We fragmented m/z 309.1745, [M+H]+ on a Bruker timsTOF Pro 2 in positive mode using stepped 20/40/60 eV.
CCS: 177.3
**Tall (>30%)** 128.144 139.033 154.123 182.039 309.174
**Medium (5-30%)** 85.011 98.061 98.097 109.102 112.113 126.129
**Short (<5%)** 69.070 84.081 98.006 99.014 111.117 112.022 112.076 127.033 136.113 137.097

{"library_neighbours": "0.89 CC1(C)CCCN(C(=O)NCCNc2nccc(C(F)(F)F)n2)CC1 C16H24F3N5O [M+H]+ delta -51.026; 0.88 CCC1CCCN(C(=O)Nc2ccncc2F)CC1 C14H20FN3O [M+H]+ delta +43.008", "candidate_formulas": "C15H24N4OS (+0.5 ppm), C12H22F6N2 (-4.8 ppm), C13H29N2O2PS (-4.9 ppm), C14H29ClN2OS (-5.5 ppm); 21 CHNOPSFCl formulas within 10 ppm", "formula": "C15H24N4OS", "diagnostic_ions": "84.081 = tetrahydropyridinium (piperidine type)", "groups": "urea; piperidine", "smiles": "CC(C)C1CCCCN1C(=O)NCc1nnc(C2CC2)s1", "name": "N-[(5-cyclopropyl-1,3,4-thiadiazol-2-yl)methyl]-2-(propan-2-yl)piperidine-1-carboxamide"}
